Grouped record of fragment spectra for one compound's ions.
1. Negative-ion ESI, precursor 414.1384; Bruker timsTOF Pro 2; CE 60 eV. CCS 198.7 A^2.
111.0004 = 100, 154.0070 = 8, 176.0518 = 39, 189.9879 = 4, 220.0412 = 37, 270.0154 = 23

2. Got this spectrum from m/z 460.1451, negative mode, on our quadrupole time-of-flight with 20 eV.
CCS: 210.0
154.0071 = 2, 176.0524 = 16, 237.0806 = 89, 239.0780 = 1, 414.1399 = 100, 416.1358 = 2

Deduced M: 415.1457 from 414.1384 as [M-H]-; 415.1469 from 460.1451 as [M+HCOO]-.
{"formula": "C22H23ClFN3O2", "fragments": "from the [M-H]- precursor, 176.0518 C10H7FNO-; 154.0070 C7H5ClNO-; 111.0004 C6H4Cl-", "smiles": "N1(C(=O)NC2CC2c2cccc(F)c2)CCCN(C(=O)c2ccc(Cl)cc2)CC1"}
